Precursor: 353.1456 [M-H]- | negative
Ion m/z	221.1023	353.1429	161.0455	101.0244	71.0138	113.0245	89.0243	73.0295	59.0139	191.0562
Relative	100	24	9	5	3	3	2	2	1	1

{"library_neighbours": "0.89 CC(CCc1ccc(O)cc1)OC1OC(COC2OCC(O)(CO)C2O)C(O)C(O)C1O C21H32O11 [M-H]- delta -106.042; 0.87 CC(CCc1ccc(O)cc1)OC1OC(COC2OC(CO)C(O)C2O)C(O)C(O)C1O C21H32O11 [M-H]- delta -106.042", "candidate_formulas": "C16H20F6N2 (-0.5 ppm), C10H22F4N4O5 (+0.7 ppm), C14H26O10 (+0.8 ppm); 29 CHNOPSFCl formulas within 5 ppm", "formula": "C14H26O10", "precursor_ion": "C14H25O10-", "class": "Organic oxygen compounds > Organooxygen compounds > Carbohydrates and carbohydrate conjugates", "smiles": "CCCOC1OC(CO)C(O)C(O)C1OC1OCC(O)C(O)C1O", "instrument": "Orbitrap ID-X", "collision_energy": "20% (normalized)"}
